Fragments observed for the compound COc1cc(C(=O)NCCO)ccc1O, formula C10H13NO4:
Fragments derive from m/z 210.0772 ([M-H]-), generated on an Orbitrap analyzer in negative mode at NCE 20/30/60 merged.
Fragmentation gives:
41.9980:3 108.0210:9 137.0474:4 164.0345:11 165.0422:4 195.0527:100 210.0762:56
